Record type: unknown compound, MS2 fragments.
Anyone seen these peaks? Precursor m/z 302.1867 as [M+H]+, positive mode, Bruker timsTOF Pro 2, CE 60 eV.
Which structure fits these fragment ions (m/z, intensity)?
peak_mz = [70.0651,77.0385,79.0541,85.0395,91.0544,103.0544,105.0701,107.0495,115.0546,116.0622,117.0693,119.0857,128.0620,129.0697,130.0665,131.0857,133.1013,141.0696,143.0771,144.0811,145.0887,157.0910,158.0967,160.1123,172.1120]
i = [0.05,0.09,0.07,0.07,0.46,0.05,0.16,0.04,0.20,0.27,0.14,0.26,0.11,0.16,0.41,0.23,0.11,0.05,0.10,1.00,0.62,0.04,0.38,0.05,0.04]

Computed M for [M+H]+: 302.1867 - 1.0073 = 301.1794
Candidates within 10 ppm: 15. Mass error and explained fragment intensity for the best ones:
C8H25FN7O2P +0.9 ppm, 52%
C17H23N3O2 +1.3 ppm, 89%
C10H20FN9O +6.4 ppm, 71%
C15H22F3N3 +9.4 ppm, 52%
The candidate C17H23N3O2 wins on explained fragment intensity; error +1.3 ppm, RDBE 8.
Taking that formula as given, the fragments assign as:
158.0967 C11H12N+, loss of C6H12N2O2
145.0887 C10H11N+, loss of C7H13N2O2
144.0811 C10H10N+, loss of C7H14N2O2
116.0622 C9H8+, loss of C8H16N3O2
91.0544 C7H7+, loss of C10H17N3O2; benzyl/tropylium
Fragment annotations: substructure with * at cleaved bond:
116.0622 *C(*)c1cc(C)ccc1C
Everything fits c1(C)ccc(C)c(C2CN(Cc3nnc(C)o3)C(C)CO2)c1, a C17H23N3O2 molecule.
